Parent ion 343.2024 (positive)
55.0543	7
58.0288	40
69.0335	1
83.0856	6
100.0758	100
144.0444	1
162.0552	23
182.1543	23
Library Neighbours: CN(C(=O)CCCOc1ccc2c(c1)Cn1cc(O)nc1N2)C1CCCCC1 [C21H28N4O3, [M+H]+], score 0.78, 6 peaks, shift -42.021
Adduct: [M+H]+
Formula: C20H26N2O3
Class: Quinolones and derivatives
Smiles: CN(C(=O)CCCOc1ccc2[nH]c(=O)ccc2c1)C1CCCCC1
Name: cilostamide
Instrument: Orbitrap ID-X
Collision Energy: NCE 60%
